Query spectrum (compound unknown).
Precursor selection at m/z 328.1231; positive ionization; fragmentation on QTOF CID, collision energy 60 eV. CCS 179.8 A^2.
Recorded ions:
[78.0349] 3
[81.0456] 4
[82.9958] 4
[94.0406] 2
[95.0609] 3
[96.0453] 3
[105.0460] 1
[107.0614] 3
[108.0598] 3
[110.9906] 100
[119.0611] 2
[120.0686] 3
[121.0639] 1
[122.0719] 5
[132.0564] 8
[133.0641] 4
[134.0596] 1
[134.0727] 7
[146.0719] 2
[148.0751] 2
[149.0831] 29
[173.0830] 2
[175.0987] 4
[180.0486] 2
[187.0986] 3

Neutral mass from [M+H]+: 328.1231 - 1.0073 = 327.1158 Da.
10 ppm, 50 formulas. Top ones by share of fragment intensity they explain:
C16H17N5OS +1.4 ppm, 100%
C13H18FN5O2S -2.1 ppm, 100%
C14H22N3O2PS -3.7 ppm, 100%
C13H15F2N5O3 +4.7 ppm, 100%
C16H17N5OS and C13H15F2N5O3 explain the fragments about equally well. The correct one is C16H17N5OS (+1.4 ppm, RDBE 11).
Fragments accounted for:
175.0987 C9H11N4+, loss of C7H7NOS
149.0831 C7H9N4+, loss of C9H9NOS
134.0727 C7H8N3+, loss of C9H10N2OS
132.0564 C7H6N3+, loss of C9H12N2OS
110.9906 C5H3OS+, loss of C11H15N5
Candidate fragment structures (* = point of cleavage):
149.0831 *Nc1ccc2nc(C)cn2n1
134.0727 *c1ccc2nc(C)cn2n1
132.0564 *c1ccc2nc(C)cn2n1
110.9906 *C(=O)c1cccs1
Output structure Cc1cn2nc(NC3CCN(C(=O)c4cccs4)C3)ccc2n1, formula C16H17N5OS.
Configuration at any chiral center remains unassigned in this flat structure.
